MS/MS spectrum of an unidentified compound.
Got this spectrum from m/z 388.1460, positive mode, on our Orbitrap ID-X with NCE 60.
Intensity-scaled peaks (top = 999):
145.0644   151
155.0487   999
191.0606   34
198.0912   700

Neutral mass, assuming [M+H]+: 388.1460 - 1.0073 = 387.1387 Da.
There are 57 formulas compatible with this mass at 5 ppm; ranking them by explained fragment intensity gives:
C10H17F4N9O3 -0.8 ppm, 100%
C23H18FN3O2 +1.1 ppm, 100%
C20H19F2N3O3 -1.9 ppm, 100%
Tied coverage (C23H18FN3O2 / C10H17F4N9O3). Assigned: C23H18FN3O2 | +1.1 ppm | RDBE 16
Going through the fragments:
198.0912 C13H12NO+, loss of C10H7FN2O
155.0487 C11H7O+, loss of C12H12FN3O
Putative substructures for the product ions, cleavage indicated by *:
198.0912 *CCNC(=O)c1ccc2ccccc2c1
155.0487 *C(=O)c1ccc2ccccc2c1
In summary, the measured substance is O=C(NCCOc1ccc(-c2ccc(F)cc2)nn1)c1ccc2ccccc2c1, of composition C23H18FN3O2.
